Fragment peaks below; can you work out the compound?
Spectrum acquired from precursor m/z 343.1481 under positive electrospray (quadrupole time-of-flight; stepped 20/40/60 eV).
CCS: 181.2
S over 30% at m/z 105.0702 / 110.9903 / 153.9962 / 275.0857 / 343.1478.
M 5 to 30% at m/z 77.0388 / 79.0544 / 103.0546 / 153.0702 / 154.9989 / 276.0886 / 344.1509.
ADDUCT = [M+H]+
FORMULA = C19H22N2O2S
SMILES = NC(=O)c1ccc(C(=O)N(CCc2ccccc2)C2CCCC2)s1
